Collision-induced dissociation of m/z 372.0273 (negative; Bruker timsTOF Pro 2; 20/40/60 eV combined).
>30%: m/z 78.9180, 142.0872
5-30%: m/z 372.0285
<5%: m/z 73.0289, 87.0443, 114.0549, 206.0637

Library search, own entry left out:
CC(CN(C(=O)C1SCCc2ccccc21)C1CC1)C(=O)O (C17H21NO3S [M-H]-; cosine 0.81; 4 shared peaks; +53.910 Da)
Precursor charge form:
[M-H]-
Elemental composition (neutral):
C15H20BrNO3S
Can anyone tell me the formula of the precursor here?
C15H19BrNO3S-
Library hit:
3-[4-(5-bromothiophen-2-yl)-N-cyclopropylbutanamido]-2-methylpropanoic acid
Predicted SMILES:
CC(CN(C(=O)CCCc1ccc(Br)s1)C1CC1)C(=O)O
